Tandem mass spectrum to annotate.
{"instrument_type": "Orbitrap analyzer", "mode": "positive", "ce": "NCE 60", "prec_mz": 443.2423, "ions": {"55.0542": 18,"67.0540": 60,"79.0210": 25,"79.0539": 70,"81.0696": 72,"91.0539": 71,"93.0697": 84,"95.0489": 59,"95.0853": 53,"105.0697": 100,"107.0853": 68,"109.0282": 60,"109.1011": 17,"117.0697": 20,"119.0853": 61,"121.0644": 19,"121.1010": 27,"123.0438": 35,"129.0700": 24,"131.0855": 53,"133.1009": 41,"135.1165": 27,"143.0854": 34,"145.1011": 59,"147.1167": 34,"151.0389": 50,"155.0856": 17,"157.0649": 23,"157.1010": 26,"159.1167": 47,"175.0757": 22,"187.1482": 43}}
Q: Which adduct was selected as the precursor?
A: [M+H]+
Q: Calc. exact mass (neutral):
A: 442.2355
Q: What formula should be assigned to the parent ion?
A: C26H35O6+
Q: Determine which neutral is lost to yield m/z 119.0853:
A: C17H24O6
Q: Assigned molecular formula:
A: C26H34O6
Q: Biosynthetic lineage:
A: Terpenoids; Steroids
Q: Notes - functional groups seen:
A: ester, alcohol, epoxide, steroid-type tetracycle
Q: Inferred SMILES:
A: CC(=O)OC1C(c2ccc(=O)oc2)C2(C)CCC3C(CCC4CC(O)CCC43C)C23OC13
Q: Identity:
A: Cinobufagin
Q: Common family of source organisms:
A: Bufonidae
